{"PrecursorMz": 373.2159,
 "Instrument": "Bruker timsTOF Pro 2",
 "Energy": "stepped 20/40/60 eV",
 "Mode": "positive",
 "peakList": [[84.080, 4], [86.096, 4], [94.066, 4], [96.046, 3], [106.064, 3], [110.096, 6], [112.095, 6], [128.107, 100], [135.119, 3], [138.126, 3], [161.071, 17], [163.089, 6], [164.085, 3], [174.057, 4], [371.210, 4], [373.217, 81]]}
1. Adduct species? [M+H]+
2. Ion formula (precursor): C18H33N2O4S+
3. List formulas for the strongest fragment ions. 174.057 C7H12NO2S+; 128.107 C7H14NO+; 110.096 C7H12N+
4. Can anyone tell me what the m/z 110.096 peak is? C7H12N+
5. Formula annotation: C18H32N2O4S
6. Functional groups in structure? amide, tertiary amine, morpholine
7. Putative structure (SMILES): CC1CN(CC(=O)N(C2CCCCC2)C2CCS(=O)(=O)C2)CC(C)O1
